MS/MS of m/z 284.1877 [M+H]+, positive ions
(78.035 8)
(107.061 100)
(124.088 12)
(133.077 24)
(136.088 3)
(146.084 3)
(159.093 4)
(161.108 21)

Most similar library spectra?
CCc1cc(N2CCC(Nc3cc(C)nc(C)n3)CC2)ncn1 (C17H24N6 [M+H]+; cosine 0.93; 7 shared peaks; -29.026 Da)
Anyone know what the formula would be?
C16H21N5
Annotate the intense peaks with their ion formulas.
161.108 C10H13N2+; 133.077 C8H9N2+; 107.061 C6H7N2+
So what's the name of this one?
2,6-dimethyl-N-[1-(pyridin-2-yl)piperidin-4-yl]pyrimidin-4-amine
Translate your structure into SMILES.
Cc1cc(NC2CCN(c3ccccn3)CC2)nc(C)n1
Instrument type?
Bruker timsTOF Pro 2
Collision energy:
40 eV
CCS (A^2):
173.2
